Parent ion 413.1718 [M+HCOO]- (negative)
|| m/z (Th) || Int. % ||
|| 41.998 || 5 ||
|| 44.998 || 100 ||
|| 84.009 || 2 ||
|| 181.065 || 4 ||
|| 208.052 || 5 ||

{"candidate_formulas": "C21H24N2O4 (0.0 ppm), C21H30ClFS (-1.3 ppm), C16H27F3N2O2S (-2.5 ppm), C15H33N2O2PS2 (+4.0 ppm); 35 CHNOPSFCl formulas within 5 ppm", "formula": "C21H24N2O4", "fragments": "181.065 C13H9O-; 41.998 CNO-", "diagnostic_ions": "41.998 = cyanate", "groups": "amide; alcohol; methoxy; benzene ring; pyrrolidine", "smiles": "COc1ccc(-c2ccccc2C)c(C(=O)N2CC(O)C(CC(N)=O)C2)c1", "name": "rac-2-[(3R,4S)-4-hydroxy-1-{4-methoxy-2'-methyl-[1,1'-biphenyl]-2-carbonyl}pyrrolidin-3-yl]acetamide", "instrument": "Orbitrap ID-X", "collision_energy": "NCE 60"}
